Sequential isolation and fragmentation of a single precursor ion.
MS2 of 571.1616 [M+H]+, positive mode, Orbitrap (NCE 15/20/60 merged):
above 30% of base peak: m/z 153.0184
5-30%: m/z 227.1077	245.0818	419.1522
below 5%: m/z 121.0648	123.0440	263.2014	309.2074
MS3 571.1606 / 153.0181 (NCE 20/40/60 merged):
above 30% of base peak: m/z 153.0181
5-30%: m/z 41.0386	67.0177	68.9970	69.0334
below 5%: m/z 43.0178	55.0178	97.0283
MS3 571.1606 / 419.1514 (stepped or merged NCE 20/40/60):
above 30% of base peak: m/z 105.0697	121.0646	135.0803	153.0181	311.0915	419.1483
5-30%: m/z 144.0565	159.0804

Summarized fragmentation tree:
C32H27O10+, minus C25H22O6 gives C7H5O4+
C32H27O10+, minus C7H4O4 gives C25H23O6+
{"formula": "C32H26O10", "class": "Phenylpropanoids and polyketides > Flavonoids > Biflavonoids and polyflavonoids", "smiles": "COc1ccc(C2Oc3cc(O)cc(O)c3C(=O)C2C2C(=O)c3c(O)cc(O)cc3OC2c2ccc(OC)cc2)cc1", "name": "(-)-CHAMAEJASMENIN B"}
